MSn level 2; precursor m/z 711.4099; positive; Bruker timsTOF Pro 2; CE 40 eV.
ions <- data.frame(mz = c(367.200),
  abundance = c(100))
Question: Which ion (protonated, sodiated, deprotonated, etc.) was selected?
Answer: [2M+Na]+
Question: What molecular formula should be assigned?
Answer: C20H28N2O3
Question: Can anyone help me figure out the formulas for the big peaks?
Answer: 367.200 C20H28N2NaO3+
